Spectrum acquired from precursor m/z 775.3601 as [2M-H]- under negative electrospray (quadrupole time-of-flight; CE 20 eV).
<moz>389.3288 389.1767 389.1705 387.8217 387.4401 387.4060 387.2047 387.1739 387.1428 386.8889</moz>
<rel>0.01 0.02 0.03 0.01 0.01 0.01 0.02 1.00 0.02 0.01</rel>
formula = C21H28N2O3S
precursor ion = C42H55N4O6S2-
